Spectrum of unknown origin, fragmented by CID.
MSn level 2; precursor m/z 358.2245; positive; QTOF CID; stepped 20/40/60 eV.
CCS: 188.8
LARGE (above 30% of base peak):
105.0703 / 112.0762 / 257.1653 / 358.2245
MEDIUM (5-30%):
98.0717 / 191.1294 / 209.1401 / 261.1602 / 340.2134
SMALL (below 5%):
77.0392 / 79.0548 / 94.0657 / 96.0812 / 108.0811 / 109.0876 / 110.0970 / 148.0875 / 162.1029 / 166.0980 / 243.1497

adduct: [M+H]+
fragments: 257.1653 C16H21N2O+, 112.0762 C6H10NO+, 105.0703 C8H9+
formula: C19H27N5O2
smiles: Cc1ccccc1CNC(=O)CN1CCCC(O)(Cc2nncn2C)C1
